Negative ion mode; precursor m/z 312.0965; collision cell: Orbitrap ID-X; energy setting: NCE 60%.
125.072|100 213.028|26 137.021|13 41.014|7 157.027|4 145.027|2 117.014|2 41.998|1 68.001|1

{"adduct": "[M-H]-", "neutral_mass": "313.1038", "formula": "C14H14F3N3O2", "smiles": "CCCCC(=O)Nc1nnc(-c2ccc(C(F)(F)F)cc2)o1"}
